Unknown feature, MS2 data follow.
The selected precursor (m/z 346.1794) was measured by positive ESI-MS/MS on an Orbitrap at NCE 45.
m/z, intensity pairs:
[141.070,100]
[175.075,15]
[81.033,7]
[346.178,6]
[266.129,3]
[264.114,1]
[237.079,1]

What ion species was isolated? [M+H]+
How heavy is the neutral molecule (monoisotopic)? 345.1729
Fragment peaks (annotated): 175.075 C11H11O2+, 141.070 C11H9+
Proposed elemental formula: C23H23NO2
Sum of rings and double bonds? 13
Groups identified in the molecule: amide, benzene ring
Structure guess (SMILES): CN(Cc1cccc2ccccc12)C(=O)c1ccc2c(c1)CC(C)(C)O2
